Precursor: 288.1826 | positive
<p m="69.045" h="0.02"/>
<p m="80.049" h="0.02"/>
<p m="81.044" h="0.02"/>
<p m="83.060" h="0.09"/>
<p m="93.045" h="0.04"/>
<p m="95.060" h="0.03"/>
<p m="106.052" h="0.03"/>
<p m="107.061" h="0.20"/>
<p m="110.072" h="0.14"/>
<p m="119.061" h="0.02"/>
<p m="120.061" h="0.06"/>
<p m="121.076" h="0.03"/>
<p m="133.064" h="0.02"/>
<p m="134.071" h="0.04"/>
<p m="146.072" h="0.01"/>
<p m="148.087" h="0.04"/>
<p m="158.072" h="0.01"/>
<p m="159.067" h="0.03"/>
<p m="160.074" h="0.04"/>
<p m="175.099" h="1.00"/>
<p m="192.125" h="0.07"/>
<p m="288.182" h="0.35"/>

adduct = [M+H]+
candidate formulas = C12H22FN5O2 (-1.5 ppm), C15H21N5O (+2.5 ppm), C14H26ClN3O (-3.9 ppm), C10H21F4N5 (+7.0 ppm), C14H25NO5 (+7.1 ppm); 10 CHNOPSFCl formulas within 10 ppm
formula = C15H21N5O
fragments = 175.099 C9H11N4+; 110.072 C5H8N3+; 83.060 C4H7N2+
smiles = Cn1ccnc1C(NC(=O)CC1CCC1)c1nccn1C
instrument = Bruker timsTOF Pro 2
collision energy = 20/40/60 eV combined
ccs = 167.9
